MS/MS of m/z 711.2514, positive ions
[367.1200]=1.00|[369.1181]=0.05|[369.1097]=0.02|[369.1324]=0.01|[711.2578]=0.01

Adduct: [2M+Na]+
Neutral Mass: 344.1307
Formula: C17H20N4O2S
Instrument: Bruker timsTOF Pro 2
Collision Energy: 20 eV
Ccs: 252.6
